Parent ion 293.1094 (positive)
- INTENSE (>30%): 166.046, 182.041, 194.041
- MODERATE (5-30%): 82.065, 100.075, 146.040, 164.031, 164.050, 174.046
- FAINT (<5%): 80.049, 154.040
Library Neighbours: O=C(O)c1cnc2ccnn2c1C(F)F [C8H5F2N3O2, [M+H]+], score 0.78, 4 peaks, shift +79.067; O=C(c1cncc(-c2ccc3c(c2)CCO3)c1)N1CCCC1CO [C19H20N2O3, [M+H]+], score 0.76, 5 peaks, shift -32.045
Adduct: [M+H]+
Formula: C15H14F2N2O2
Fragments: 194.041 C10H6F2NO+, 166.046 C9H6F2N+, 164.031 C9H4F2N+
Groups: amide; alcohol; benzene ring; pyridine; piperidine; aryl fluoride
Smiles: C1CCC(O)CN1C(=O)c1cnc2c(F)ccc(F)c2c1
Instrument: Orbitrap ID-X
Collision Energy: 60% (normalized)
